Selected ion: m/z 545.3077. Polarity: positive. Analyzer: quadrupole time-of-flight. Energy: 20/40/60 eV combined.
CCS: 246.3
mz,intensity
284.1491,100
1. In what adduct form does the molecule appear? [2M+Na]+
2. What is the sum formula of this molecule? C13H19N5O
3. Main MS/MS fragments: 284.1491 C13H19N5NaO+
4. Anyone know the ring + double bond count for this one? 7
